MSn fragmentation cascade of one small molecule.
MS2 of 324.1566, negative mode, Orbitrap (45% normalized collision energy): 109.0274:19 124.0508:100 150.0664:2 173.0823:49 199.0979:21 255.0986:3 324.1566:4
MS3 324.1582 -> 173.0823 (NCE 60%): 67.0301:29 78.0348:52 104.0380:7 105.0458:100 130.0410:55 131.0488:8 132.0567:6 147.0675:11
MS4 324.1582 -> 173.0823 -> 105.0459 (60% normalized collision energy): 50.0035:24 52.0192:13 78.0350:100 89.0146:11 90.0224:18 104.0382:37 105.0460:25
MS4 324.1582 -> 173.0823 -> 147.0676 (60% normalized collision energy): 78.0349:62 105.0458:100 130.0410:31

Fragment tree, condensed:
C16H18N7O- -(C7H9N3O)-> C9H9N4- -(C3H4N2)-> C6H5N2-
C16H18N7O- -(C7H9N3O)-> C9H9N4- -(C2H2)-> C7H7N4-
adduct	[M-H]-
formula	C16H19N7O
smiles	COc1cc(N2CCN(c3ncnc4cc(C)[nH]c34)CC2)ncn1
name	4-methoxy-6-(4-{6-methyl-5H-pyrrolo[3,2-d]pyrimidin-4-yl}piperazin-1-yl)pyrimidine
